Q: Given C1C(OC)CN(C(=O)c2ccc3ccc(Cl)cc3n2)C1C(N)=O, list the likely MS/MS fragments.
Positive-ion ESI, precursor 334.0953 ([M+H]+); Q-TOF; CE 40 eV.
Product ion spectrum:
162.011 (100, C9H5ClN+), 190.006 (9, C10H5ClNO+), 289.074 (6, C15H14ClN2O2+)
Collision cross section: 173.0
